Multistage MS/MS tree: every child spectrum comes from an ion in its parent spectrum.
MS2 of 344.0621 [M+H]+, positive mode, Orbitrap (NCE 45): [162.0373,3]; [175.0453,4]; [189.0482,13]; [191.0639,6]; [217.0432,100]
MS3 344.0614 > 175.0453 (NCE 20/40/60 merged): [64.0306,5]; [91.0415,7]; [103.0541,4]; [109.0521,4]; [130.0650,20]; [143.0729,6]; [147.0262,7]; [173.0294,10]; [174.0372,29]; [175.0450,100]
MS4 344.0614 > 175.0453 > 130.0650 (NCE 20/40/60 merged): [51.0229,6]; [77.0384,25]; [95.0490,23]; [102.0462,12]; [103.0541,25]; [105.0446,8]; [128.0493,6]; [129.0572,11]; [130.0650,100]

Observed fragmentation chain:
C17H15ClN3OS+ -(C7H6ClN2O)-> C10H9NS+ -(CHS)-> C9H8N+
formula: C17H14ClN3OS
smiles: O=C(NCc1ccnc(-c2cccs2)c1)Nc1ccccc1Cl
